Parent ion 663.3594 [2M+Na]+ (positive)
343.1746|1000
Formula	C16H24N4O3
Fragments	343.1746 C16H24N4NaO3+
Rdbe	7
Instrument	Bruker timsTOF Pro 2
Collision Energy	40 eV
Ccs	250.1
